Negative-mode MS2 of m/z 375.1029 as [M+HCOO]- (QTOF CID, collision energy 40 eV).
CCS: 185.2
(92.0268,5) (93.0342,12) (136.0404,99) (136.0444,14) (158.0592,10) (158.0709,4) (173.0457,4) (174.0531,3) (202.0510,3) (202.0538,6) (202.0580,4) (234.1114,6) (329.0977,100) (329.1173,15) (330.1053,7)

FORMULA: C17H18N2O3S
FRAGMENTS: 330.1053 C17H18N2O3S-, 329.0977 C17H17N2O3S-, 136.0404 C7H6NO2-, 93.0342 C6H5O-, 92.0268 C6H4O-
RDBE: 10
SMILES: CN1C(=O)CCC(NC(=O)c2cccc(O)c2)C1c1cccs1
